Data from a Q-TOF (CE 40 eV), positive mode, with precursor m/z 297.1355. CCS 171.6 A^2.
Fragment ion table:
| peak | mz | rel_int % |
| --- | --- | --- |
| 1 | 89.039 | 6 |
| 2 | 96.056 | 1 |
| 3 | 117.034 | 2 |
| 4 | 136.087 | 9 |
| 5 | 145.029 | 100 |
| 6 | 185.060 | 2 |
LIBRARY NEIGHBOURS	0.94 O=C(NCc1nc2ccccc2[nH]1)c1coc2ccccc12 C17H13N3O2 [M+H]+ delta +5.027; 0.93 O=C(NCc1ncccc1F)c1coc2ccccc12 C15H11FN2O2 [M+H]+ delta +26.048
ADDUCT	[M+H]+
CANDIDATE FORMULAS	C13H25FO2S2 (+0.8 ppm), C13H17FN4O3 (-0.8 ppm), C16H16N4O2 (+3.0 ppm), C12H22ClFN2O3 (-7.0 ppm); 29 CHNOPSFCl formulas within 10 ppm
FORMULA	C16H16N4O2
SMILES	Cc1nnc(CNC(=O)c2coc3ccccc23)n1C1CC1
